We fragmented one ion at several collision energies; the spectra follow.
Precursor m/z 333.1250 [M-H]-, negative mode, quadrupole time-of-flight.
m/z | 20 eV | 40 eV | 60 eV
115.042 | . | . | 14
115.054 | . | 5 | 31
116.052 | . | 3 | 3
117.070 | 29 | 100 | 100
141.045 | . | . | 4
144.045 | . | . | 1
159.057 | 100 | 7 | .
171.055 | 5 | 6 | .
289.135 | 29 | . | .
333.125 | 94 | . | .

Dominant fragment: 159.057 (C9H7N2O-) at low energy, 117.070 (C9H9-) at high energy.
1. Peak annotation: 289.135 C19H17N2O-; 159.057 C9H7N2O-; 117.070 C9H9-; 115.054 C9H7-
2. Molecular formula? C20H18N2O3
3. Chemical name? rac-(3R,4S)-1-[3-(cyanomethyl)benzoyl]-4-phenylpyrrolidine-3-carboxylic acid
4. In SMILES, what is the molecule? N#CCc1cccc(C(=O)N2CC(C(=O)O)C(c3ccccc3)C2)c1
